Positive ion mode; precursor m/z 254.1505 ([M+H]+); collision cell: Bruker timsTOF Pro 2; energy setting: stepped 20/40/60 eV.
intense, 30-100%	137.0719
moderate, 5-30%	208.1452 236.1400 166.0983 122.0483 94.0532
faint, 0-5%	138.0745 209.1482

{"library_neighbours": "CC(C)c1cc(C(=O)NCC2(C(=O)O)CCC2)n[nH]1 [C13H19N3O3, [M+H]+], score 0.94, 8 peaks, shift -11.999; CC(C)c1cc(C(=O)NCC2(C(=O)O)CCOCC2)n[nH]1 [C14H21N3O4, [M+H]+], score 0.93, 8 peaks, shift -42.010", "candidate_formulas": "C12H19N3O3 (+2.3 ppm), C10H21F2N3S (+3.2 ppm), C10H24NO4P (-4.2 ppm), C11H24ClNO3 (-4.9 ppm), C12H19F4N (-8.4 ppm); 9 CHNOPSFCl formulas within 10 ppm", "formula": "C12H19N3O3", "fragments": "236.1400 C12H18N3O2+, 208.1452 C11H18N3O+, 137.0719 C7H9N2O+", "groups": "carboxylic acid; amide; pyrazole", "name": "2,2-dimethyl-3-{[5-(propan-2-yl)-1H-pyrazol-3-yl]formamido}propanoic acid", "smiles": "CC(C)c1cc(C(=O)NCC(C)(C)C(=O)O)n[nH]1"}
